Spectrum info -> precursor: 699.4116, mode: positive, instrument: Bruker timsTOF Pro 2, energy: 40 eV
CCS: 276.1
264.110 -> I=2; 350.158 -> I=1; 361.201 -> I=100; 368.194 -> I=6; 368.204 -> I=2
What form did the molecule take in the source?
[2M+Na]+
State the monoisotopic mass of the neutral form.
338.2107
Which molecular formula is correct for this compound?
C20H26N4O
Tentative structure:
O=C(NCc1nccn1CCCc1ccccc1)N1CC2CCC1C2
